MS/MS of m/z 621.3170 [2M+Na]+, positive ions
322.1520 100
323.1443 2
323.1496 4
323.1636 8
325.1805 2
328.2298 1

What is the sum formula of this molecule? C17H21N3O2. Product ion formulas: 322.1520 C17H21N3NaO2+. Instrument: Bruker timsTOF Pro 2. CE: 60 eV. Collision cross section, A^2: 266.2.
